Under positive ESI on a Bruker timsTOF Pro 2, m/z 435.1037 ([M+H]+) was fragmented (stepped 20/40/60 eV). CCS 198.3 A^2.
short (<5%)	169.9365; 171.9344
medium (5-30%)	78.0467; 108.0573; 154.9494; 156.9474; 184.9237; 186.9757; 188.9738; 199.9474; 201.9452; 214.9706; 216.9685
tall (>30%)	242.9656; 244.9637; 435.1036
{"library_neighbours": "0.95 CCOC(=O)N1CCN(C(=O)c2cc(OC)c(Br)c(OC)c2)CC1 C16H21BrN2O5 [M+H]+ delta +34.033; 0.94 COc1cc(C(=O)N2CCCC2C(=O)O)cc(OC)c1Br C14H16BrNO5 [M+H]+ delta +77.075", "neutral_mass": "434.0954", "formula": "C19H23BrN4O3", "precursor_ion": "C19H24BrN4O3+", "smiles": "COc1cc(C(=O)N2CCC(c3n[nH]c(C4CC4)n3)CC2)cc(OC)c1Br"}
